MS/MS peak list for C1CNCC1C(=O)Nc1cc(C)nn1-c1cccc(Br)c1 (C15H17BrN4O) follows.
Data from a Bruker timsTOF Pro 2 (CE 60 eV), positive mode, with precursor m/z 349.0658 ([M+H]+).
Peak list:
peak_mz:
69.0345 70.0661 89.0397 104.0502 117.0584 131.0605 132.0682 156.0688 157.0762 183.9758 184.0878 252.0128
RA:
12 18 10 27 13 31 100 12 15 12 30 27
Collision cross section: 177.0
